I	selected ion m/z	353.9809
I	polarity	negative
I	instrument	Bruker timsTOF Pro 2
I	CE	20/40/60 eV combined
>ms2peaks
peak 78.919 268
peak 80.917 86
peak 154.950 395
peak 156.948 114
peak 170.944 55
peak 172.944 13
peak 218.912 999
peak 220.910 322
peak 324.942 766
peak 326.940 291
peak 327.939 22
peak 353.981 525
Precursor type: [M-H]-. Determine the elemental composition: C14H14BrNO3S. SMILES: c1cc(NS(=O)(=O)c2ccc(Br)cc2)ccc1OCC. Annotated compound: 4-bromo-N-(4-ethoxyphenyl)benzene-1-sulfonamide.
